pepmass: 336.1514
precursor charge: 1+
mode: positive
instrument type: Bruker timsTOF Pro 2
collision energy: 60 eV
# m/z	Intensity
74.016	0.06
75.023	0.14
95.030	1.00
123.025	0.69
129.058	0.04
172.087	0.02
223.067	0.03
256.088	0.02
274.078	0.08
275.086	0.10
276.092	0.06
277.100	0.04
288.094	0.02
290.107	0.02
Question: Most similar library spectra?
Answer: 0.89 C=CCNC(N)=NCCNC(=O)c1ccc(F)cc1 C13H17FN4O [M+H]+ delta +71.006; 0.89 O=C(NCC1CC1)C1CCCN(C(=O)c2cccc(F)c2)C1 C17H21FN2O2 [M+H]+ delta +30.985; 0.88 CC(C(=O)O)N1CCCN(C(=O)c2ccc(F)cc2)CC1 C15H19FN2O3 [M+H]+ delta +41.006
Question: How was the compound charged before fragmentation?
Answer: [M+H]+
Question: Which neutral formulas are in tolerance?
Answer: C8H21F3N7O2P (-1.6 ppm), C20H18FN3O (+2.2 ppm), C15H27ClNO3P (+7.2 ppm); 45 CHNOPSFCl formulas within 10 ppm
Question: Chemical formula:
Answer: C20H18FN3O
Question: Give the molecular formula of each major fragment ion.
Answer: 123.025 C7H4FO+, 95.030 C6H4F+, 75.023 C6H3+
Question: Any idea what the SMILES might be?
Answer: O=C(Nc1ccccc1-c1ncc2n1CCCC2)c1ccc(F)cc1
